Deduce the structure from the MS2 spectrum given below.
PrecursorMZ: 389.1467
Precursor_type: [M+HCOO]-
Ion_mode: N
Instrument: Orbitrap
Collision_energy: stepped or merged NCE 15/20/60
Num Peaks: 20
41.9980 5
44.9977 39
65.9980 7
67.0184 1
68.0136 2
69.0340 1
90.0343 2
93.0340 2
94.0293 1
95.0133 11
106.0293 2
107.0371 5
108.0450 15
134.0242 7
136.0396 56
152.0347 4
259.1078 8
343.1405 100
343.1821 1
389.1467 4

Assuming [M+HCOO]-, what neutral mass results? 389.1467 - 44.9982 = 344.1485 Da.
Within 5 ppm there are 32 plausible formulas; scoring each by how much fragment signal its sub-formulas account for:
C17H20N4O4 +0.1 ppm, 100%
C10H20N10O2S -1.9 ppm, 100%
C12H21ClN8O2 +2.6 ppm, 100%
Coverage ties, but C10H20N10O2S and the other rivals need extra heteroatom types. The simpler C17H20N4O4 is right (+0.1 ppm; RDBE 10).
Given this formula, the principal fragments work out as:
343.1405 C17H19N4O4-, loss of formic acid from the adduct (CH2O2)
259.1078 C14H15N2O3-, loss of C4H6N2O3
152.0347 C7H6NO3-, loss of C11H15N3O3
134.0242 C7H4NO2-, loss of C11H17N3O4
108.0450 C6H6NO-, loss of C12H15N3O5
65.9980 C3NO-, loss of C15H21N3O5
44.9977 CHO2-, loss of C17H20N4O4
41.9980 CNO-, loss of C17H21N3O5; cyanate
Substructures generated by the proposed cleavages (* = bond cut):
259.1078 *C1(NC(=O)Nc2ccc3c(c2)OCO3)CCCCC1
134.0242 *Nc1ccc2c(c1)OCO2
Correct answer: Cc1noc(C2(NC(=O)Nc3ccc4c(c3)OCO4)CCCCC2)n1 with formula C17H20N4O4
